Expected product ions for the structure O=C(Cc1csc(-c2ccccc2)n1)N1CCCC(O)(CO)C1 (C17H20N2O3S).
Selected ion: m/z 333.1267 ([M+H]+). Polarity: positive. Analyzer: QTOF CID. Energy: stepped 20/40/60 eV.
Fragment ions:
abundant (>30%): [96.082 [C6H10N+],114.092 [C6H12NO+],174.038 [C10H8NS+],333.127 [C17H21N2O3S+]]
less abundant (5-30%): [84.081 [C5H10N+],104.050 [C7H6N+],285.106 [C16H17N2OS+],315.117 [C17H19N2O2S+]]
low abundance (<5%): [70.996,132.103 [C6H14NO2+],202.033 [C11H8NOS+],220.043 [C11H10NO2S+],297.106 [C17H17N2OS+]]
Collision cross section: 179.3
